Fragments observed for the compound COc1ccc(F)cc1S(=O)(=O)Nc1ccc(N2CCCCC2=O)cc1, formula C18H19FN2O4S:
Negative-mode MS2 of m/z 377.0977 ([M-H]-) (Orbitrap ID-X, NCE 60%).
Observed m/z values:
abundant (above 30% of base peak): 297.103, 189.102 [C11H13N2O-], 188.094, 298.111, 98.060 [C5H8NO-], 361.065 [C17H14FN2O4S-]
less abundant (5-30%): 105.045 [C6H5N2-], 199.043, 126.012, 83.049 [C5H7O-], 377.097 [C18H18FN2O4S-], 198.035, 281.109, 243.056
